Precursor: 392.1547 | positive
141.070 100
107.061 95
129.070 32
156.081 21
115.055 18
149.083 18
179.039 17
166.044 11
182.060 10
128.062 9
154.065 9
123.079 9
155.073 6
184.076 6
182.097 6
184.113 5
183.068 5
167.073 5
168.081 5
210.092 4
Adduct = [M+H]+
Candidate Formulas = C21H21N5OS (+1.9 ppm), C13H31ClN3O4PS (+3.3 ppm), C17H29NO5S2 (-3.3 ppm), C21H18FN5O2 (+7.6 ppm); 111 CHNOPSFCl formulas within 10 ppm
Formula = C21H21N5OS
Precursor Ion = C21H22N5OS+
Smiles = CCN(C(=O)CSc1nnc2nc(C)cc(C)n12)c1cccc2ccccc12
Instrument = Bruker timsTOF Pro 2
Collision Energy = 60 eV
Ccs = 193.9
